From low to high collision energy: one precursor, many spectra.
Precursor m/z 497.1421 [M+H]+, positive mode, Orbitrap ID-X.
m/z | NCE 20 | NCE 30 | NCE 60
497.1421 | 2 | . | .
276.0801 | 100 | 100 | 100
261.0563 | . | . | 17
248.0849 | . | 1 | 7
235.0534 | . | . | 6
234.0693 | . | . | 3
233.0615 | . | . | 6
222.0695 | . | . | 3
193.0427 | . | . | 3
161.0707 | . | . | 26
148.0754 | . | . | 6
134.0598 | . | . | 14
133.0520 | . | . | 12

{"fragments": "276.0801 C13H14N3O2S+", "formula": "C23H24N6O3S2", "smiles": "COc1ccc(-c2nnc(SCC(=O)CSc3nnc(-c4ccc(OC)cc4)n3C)n2C)cc1"}
